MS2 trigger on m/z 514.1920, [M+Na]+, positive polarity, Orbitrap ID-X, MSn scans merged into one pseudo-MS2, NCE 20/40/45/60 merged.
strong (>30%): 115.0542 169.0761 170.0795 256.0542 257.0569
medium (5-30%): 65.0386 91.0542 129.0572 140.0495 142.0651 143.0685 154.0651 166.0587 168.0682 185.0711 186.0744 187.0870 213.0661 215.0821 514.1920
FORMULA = C22H29N5O8
SMILES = CCOC(=O)C=CC(=O)N(CC(N)=O)NC(=O)C(C)NC(=O)C(C)NC(=O)OCc1ccccc1
